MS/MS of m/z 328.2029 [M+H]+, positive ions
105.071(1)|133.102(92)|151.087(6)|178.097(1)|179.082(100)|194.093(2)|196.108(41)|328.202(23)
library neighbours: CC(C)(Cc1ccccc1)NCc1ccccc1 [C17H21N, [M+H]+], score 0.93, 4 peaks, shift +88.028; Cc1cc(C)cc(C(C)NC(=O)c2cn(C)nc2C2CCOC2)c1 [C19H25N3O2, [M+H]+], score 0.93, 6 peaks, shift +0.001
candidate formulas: C16H26FN3O3 (-0.6 ppm), C9H26FN9OS (-2.7 ppm), C19H25N3O2 (+2.9 ppm), C9H29N9S2 (-9.5 ppm); 27 CHNOPSFCl formulas within 10 ppm
formula: C19H25N3O2
fragments: 196.108 C9H14N3O2+; 179.082 C9H11N2O2+; 151.087 C8H11N2O+; 133.102 C10H13+
name: N-[1-(2,3-dimethylphenyl)ethyl]-1-methyl-3-(oxolan-3-yl)-1H-pyrazole-4-carboxamide
smiles: Cc1cccc(C(C)NC(=O)c2cn(C)nc2C2CCOC2)c1C
instrument: Bruker timsTOF Pro 2
collision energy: 20 eV
ccs: 180.9
